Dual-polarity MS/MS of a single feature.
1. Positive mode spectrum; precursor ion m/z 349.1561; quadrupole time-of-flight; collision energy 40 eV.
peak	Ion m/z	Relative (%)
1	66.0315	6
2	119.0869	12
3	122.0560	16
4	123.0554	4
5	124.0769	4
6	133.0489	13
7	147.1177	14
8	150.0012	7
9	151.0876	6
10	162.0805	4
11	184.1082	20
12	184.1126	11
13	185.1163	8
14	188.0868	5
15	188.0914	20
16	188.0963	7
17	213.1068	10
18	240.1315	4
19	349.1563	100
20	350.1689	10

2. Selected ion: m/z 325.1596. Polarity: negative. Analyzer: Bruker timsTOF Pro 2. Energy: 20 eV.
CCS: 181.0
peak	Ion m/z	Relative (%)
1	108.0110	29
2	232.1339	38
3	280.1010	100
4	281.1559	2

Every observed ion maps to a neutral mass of 326.1669 from 349.1561 as [M+Na]+; 326.1669 from 325.1596 as [M-H]-.
formula	C16H26N2O3S
fragments	from the [M+Na]+ precursor, 184.1082 C11H15NNa+; 147.1177 C11H15+; 133.0489 C6H8NNaO+; 122.0560 C5H9NNaO+; 66.0315 C2H5NNa+
smiles	O=S(=O)(CCC(=O)NC(C)Cc1cc(C)cc(C)c1)N(C)C
